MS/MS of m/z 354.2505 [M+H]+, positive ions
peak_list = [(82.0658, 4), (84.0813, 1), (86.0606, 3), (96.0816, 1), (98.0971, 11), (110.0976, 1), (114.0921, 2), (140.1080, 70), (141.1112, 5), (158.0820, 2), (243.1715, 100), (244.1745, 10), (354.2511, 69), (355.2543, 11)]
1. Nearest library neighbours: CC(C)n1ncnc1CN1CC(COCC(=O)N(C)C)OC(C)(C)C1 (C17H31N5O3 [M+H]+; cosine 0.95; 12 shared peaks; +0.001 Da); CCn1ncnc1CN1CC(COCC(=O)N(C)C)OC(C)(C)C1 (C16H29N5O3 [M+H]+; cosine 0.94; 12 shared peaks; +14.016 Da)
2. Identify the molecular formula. C17H31N5O3
3. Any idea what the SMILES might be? CCc1nnc(CN2CC(COCC(=O)N(C)C)OC(C)(C)C2)n1C
4. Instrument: Bruker timsTOF Pro 2
5. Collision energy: 20/40/60 eV combined
6. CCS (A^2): 186.8
